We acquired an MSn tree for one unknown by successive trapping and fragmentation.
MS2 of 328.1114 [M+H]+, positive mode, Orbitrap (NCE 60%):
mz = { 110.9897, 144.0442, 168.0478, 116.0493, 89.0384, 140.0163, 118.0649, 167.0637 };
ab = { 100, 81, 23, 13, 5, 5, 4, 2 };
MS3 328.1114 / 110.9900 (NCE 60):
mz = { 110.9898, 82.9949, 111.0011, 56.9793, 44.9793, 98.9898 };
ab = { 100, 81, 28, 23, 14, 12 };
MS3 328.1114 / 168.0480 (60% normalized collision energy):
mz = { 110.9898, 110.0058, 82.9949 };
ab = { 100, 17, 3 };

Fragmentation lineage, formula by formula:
C17H18N3O2S+, minus C12H15N3O gives C5H3OS+
C17H18N3O2S+, minus C9H8N2O gives C8H10NOS+
FORMULA	C17H17N3O2S
CLASS	Indoles and derivatives / Indolecarboxylic acids and derivatives
SMILES	N(CCCNC(=O)c1cccs1)C(=O)c1cc2ccccc2[nH]1
